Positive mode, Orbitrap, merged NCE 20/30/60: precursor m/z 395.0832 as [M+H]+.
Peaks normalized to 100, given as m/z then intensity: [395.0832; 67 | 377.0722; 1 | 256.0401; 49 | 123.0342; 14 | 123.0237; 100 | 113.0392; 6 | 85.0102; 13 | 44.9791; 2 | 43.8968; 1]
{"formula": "C19H14F4N2OS", "smiles": "s1cc(CCNC(=O)c2ccc(F)cc2)nc1-c1ccc(C(F)(F)F)cc1"}
